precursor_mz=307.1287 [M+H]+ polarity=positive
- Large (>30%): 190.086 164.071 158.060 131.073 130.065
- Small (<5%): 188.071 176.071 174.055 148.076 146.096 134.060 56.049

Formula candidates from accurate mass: C15H18N2O5 (-0.5 ppm), C7H20ClFN6O4 (-1.4 ppm), C18H23ClS (+1.7 ppm), C12H19FN2O6 (-4.2 ppm); 20 CHNOPSFCl formulas within 5 ppm
Give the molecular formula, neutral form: C15H18N2O5
Formula, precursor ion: C15H19N2O5+
Peak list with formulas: 190.086 C11H12NO2+, 174.055 C10H8NO2+, 164.071 C9H10NO2+, 158.060 C10H8NO+, 146.096 C10H12N+, 134.060 C8H8NO+, 131.073 C9H9N+, 130.065 C9H8N+
Equivalents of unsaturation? 8
SMILES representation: COC(=O)c1ccc2c(c1)CCC(NC(=O)C(C)O)C(=O)N2
Instrument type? Orbitrap ID-X
Collision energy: NCE 60%
